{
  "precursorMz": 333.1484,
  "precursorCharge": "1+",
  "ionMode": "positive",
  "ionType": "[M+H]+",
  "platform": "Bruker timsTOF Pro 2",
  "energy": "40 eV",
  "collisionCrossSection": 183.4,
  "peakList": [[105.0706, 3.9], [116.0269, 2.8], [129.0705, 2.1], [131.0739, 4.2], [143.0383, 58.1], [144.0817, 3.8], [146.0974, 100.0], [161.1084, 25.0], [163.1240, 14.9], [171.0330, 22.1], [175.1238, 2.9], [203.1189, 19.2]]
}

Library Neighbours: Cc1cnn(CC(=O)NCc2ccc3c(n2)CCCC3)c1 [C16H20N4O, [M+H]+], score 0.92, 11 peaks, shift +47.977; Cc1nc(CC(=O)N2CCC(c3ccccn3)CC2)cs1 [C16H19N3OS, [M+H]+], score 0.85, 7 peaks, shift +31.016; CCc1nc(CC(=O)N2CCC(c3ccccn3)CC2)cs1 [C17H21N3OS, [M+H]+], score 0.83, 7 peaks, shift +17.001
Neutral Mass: 332.1404
Candidate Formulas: C17H21ClN4O (+2.2 ppm), C12H26F2N2O2S2 (+2.2 ppm), C12H21ClF4N4 (+6.1 ppm), C20H19F3O (+7.0 ppm), C9H22F2N6O3S (-9.3 ppm); 58 CHNOPSFCl formulas within 10 ppm
Formula: C17H21ClN4O
Fragments: 171.0330 C7H8ClN2O+, 146.0974 C10H12N+, 143.0383 C6H8ClN2+
Smiles: Cc1nn(CC(=O)NCc2ccc3c(n2)CCCC3)c(C)c1Cl
Name: 2-(4-chloro-3,5-dimethyl-1H-pyrazol-1-yl)-N-[(5,6,7,8-tetrahydroquinolin-2-yl)methyl]acetamide
